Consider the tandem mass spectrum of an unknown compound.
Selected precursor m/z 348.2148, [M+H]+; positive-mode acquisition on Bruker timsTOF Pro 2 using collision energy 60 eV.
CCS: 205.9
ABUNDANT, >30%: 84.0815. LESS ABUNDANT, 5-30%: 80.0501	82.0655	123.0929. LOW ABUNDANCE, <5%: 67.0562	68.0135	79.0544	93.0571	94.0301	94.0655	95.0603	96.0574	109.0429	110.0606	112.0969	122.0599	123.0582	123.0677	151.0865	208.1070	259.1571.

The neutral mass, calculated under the [M+H]+ assumption, is 348.2148 - 1.0073 = 347.2075 Da.
A 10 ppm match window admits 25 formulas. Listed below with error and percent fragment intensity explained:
C16H25N7O2 +1.6 ppm, 95%
C13H26FN7O3 -1.7 ppm, 97%
C14H30N5O3P -3.2 ppm, 97%
Fragment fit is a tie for C16H25N7O2 and C13H26FN7O3. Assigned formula C16H25N7O2 (+1.6 ppm, RDBE 8).
Proposed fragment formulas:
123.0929 C7H11N2+, loss of C9H15N5O2
94.0301 C5H4NO+, loss of C11H22N6O
84.0815 C5H10N+, loss of C11H16N6O2; tetrahydropyridinium (piperidine type)
82.0655 C5H8N+, loss of C11H18N6O2
Substructures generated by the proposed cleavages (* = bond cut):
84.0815 *C1CCNCC1
82.0655 *C1CCNCC1
Thus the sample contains N-[1-(3-tert-butyl-1,2,4-oxadiazol-5-yl)ethyl]-1-(piperidin-4-yl)-1H-1,2,3-triazole-4-carboxamide (C16H25N7O2), drawn as CC(NC(=O)c1cn(C2CCNCC2)nn1)c1nc(C(C)(C)C)no1.
